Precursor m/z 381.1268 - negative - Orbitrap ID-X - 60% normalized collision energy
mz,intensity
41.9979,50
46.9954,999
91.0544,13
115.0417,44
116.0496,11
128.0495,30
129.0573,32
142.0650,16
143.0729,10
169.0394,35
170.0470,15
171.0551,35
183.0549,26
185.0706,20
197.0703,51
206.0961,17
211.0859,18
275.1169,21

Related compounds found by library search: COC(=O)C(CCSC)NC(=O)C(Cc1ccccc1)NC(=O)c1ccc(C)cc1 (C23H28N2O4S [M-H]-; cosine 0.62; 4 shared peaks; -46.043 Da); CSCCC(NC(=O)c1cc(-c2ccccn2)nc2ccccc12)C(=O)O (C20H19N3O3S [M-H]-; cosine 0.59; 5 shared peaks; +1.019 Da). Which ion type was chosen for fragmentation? [M-H]-. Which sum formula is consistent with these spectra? C21H22N2O3S. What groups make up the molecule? carboxylic acid, amide, thioether, benzene ring, indole. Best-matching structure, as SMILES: C(c1ccccc1)n1ccc2ccc(C(=O)NC(CCSC)C(=O)O)cc21.
